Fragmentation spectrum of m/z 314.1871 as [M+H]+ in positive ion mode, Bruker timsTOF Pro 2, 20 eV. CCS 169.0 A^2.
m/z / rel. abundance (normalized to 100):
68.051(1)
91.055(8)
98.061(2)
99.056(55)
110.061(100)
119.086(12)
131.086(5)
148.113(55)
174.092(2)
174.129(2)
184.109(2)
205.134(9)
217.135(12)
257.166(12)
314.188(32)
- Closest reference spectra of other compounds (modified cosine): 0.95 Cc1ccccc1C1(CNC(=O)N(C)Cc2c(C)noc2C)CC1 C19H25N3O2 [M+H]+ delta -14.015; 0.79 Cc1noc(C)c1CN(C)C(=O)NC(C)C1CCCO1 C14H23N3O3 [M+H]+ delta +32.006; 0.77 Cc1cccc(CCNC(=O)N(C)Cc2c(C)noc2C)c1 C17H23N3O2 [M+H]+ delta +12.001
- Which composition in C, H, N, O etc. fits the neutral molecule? C18H23N3O2
- Can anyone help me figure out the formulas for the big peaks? 217.135 C13H17N2O+; 148.113 C10H14N+; 119.086 C9H11+; 110.061 C6H8NO+; 99.056 C4H7N2O+
- 2D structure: Cc1noc(C)c1CN(C)C(=O)NCC1(c2ccccc2)CC1
